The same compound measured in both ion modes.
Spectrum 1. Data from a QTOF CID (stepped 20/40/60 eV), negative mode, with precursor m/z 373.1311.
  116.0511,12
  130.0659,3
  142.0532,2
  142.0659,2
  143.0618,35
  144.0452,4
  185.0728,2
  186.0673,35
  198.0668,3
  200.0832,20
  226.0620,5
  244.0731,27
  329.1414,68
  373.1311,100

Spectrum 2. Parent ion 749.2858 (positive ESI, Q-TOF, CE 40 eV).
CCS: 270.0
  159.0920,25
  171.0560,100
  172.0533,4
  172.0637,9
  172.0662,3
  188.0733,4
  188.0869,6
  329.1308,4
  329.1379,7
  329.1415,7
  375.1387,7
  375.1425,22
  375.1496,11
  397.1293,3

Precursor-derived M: 374.1384 from 373.1311 as [M-H]-; 374.1393 from 749.2858 as [2M+H]+.
FORMULA: C21H18N4O3
FRAGMENTS: from the [M-H]- precursor, 329.1414 C20H17N4O-; 244.0731 C12H10N3O3-; 200.0832 C11H10N3O-; 186.0673 C10H8N3O-; 143.0618 C9H7N2-
SMILES: [nH]1cc(CC(NC(=O)c2ccc(-n3cccn3)cc2)C(=O)O)c2ccccc12
